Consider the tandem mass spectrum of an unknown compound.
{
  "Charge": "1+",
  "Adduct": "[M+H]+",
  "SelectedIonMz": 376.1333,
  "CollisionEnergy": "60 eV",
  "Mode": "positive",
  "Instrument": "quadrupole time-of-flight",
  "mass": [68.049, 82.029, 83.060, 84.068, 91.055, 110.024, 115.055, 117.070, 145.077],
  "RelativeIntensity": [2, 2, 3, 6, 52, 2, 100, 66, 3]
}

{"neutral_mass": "375.1253", "precursor_ion": "C18H22N3O4S+", "fragments": "145.077 C9H9N2+, 117.070 C9H9+, 115.055 C9H7+, 91.055 C7H7+, 84.068 C4H8N2+", "formula": "C18H21N3O4S", "rdbe": "10", "smiles": "Cc1cc(C(=O)N2CCN(S(=O)(=O)c3ccc4c(c3)CCC4)CC2)on1"}
